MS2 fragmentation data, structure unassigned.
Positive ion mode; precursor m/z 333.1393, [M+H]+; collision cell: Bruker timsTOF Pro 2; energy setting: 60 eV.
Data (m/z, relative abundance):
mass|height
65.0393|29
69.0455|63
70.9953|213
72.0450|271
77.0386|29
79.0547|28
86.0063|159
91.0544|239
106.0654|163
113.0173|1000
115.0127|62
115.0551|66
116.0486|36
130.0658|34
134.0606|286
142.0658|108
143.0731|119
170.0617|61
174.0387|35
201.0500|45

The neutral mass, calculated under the [M+H]+ assumption, is 333.1393 - 1.0073 = 332.1320 Da.
We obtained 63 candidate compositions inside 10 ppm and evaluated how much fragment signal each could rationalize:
C13H21FN4O3S +0.6 ppm, 94%
C14H25N2O3PS -1.0 ppm, 90%
C16H20N4O2S +4.0 ppm, 97%
Highest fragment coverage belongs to C16H20N4O2S, which deviates by +4.0 ppm and has RDBE 9.
Major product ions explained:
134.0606 C8H8NO+, loss of C8H13N3OS
113.0173 C4H5N2S+, loss of C12H16N2O2
106.0654 C7H8N+, loss of C9H13N3O2S
91.0544 C7H7+, loss of C9H14N4O2S
72.0450 C3H6NO+, loss of C13H15N3OS
This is 4-{[(2-acetamido-1,3-thiazol-4-yl)methyl]amino}-N,N,2-trimethylbenzamide (C16H20N4O2S): C(=O)(c1ccc(NCc2csc(NC(C)=O)n2)cc1C)N(C)C
A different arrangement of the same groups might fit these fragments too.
